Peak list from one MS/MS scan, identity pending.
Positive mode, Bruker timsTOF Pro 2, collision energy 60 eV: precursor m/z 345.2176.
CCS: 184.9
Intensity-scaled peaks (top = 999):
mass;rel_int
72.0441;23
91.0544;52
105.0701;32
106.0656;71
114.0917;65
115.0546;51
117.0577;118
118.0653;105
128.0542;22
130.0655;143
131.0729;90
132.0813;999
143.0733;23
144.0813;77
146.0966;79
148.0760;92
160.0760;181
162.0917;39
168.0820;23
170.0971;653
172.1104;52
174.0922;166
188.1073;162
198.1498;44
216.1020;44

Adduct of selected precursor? [M+H]+
What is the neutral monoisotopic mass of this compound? 344.2100
Composition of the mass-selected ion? C20H29N2O3+
Annotated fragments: 188.1073 C12H14NO+; 174.0922 C11H12NO+; 170.0971 C12H12N+; 160.0760 C10H10NO+; 132.0813 C9H10N+; 130.0655 C9H8N+; 118.0653 C8H8N+; 117.0577 C8H7N+
Calculated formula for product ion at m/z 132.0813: C9H10N+
How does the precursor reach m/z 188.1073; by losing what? C8H15NO2
What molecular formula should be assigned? C20H28N2O3
Rings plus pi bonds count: 8
List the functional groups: amide; lactam; benzene ring
Structural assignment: CCN(CC1CCOC1)C(=O)CCCN1C(=O)CCc2ccccc21
